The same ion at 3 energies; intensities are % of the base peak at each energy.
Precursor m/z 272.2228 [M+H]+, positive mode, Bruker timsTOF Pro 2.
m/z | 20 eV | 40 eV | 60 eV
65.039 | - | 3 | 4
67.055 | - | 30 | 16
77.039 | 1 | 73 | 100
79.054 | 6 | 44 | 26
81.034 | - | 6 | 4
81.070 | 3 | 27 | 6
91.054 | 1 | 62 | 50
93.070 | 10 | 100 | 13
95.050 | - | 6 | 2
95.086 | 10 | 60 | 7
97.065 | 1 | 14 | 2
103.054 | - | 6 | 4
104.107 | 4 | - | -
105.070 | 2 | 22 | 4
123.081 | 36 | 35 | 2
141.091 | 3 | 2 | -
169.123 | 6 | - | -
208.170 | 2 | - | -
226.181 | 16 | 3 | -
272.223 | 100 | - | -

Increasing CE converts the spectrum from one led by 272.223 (C15H30NO3+) to one led by 77.039 (C6H5+).
Propose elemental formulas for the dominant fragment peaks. 226.181 C13H24NO2+, 123.081 C8H11O+, 105.070 C8H9+, 97.065 C6H9O+, 95.086 C7H11+, 93.070 C7H9+, 91.054 C7H7+, 81.070 C6H9+. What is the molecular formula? C15H29NO3. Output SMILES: CCOC1CC(NCC(O)C(C)C)C12CCOCC2.
